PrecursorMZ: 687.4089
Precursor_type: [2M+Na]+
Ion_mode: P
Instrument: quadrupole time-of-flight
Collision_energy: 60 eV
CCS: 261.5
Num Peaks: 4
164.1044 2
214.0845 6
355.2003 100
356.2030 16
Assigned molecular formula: C19H28N2O3. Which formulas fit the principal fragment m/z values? 355.2003 C19H28N2NaO3+, 214.0845 C11H13NNaO2+. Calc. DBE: 7. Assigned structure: COCC(Cc1ccccc1)NC(=O)N1CC2(CCC2)OCC1C.
